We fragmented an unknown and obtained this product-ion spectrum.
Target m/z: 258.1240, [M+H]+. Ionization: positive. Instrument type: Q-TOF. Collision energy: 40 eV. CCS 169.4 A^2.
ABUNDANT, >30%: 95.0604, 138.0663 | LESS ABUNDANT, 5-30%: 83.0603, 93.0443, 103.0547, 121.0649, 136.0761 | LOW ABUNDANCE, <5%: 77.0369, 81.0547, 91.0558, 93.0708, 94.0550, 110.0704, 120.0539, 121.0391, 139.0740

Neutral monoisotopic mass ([M+H]+): 258.1240 - 1.0073 = 257.1167 Da
Formula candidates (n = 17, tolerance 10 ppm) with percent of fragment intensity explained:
C14H15N3O2 +1.2 ppm, 99%
C11H16FN3O3 -3.3 ppm, 99%
C9H16ClN7 +4.5 ppm, 99%
Coverage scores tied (C14H15N3O2, C9H16ClN7); formula set to C14H15N3O2 (+1.2 ppm, RDBE 9).
Top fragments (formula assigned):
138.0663 C6H8N3O+, loss of C8H8O
136.0761 C8H10NO+, loss of C6H6N2O
121.0649 C8H9O+, loss of C6H7N3O
110.0704 C5H8N3+, loss of C9H8O2
103.0547 C8H7+, loss of C6H9N3O2
95.0604 C5H7N2+, loss of C9H9NO2
93.0443 C5H5N2+, loss of C9H11NO2
Candidate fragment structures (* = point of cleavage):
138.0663 *NC(=O)c1cnc(C)cn1
136.0761 *NC1CCCc2occc21
121.0649 *C1CCCc2occc21
95.0604 *c1cnc(C)cn1
Structure: Cc1cnc(C(=O)NC2CCCc3occc32)cn1 (C14H15N3O2).
